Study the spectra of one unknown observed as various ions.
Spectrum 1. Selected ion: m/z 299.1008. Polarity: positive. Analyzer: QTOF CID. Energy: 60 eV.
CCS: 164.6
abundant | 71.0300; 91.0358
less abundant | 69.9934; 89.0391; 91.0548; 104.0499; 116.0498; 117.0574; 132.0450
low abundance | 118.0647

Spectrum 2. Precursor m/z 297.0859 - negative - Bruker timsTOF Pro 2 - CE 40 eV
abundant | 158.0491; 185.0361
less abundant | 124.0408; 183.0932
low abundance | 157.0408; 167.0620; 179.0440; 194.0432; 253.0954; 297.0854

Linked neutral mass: 298.0935 from 299.1008 as [M+H]+; 298.0932 from 297.0859 as [M-H]-
Formula	C14H13F3N2O2
Fragments	from the [M+H]+ precursor, 118.0647 C8H8N+; 117.0574 C8H7N+; 116.0498 C8H6N+; 91.0358 C4H5F2+; 71.0300 C4H4F+
Smiles	CC(C)(C(=O)Nc1nc(-c2ccccc2)co1)C(F)(F)F
